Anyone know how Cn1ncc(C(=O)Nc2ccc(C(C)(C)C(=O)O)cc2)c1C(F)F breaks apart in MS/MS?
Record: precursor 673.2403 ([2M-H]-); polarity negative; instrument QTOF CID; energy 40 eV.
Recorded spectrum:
252.1141 -- 7
272.1201 -- 10
292.1267 -- 100
336.1162 -- 3
